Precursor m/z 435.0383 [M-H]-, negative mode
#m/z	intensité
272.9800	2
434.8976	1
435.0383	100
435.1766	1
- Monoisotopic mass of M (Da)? 436.0456
- Empirical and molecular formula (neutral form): C19H21BrN2O3S
- Top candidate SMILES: CN(C1CCCC1)S(=O)(=O)c1ccc(C(=O)Nc2cccc(Br)c2)cc1
- Instrument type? Orbitrap ID-X
- Energy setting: NCE 20
